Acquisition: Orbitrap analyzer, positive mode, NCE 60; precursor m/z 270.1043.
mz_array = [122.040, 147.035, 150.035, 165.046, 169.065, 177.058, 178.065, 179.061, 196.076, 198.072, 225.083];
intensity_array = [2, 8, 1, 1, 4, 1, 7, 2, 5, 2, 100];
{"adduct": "[M+H]+", "neutral_mass": "269.0964", "precursor_ion": "C15H13FN3O+", "fragments": "225.083 C14H10FN2+, 178.065 C13H8N+, 147.035 C8H4FN2+", "neutral_losses": "CH3NO (formamide (or NH3 + CO)) to 225.083", "formula": "C15H12FN3O", "rdbe": "11", "groups": "lactam, primary amine, benzene ring, aryl fluoride", "smiles": "NC1N=C(c2ccccc2)c2cccc(F)c2NC1=O"}
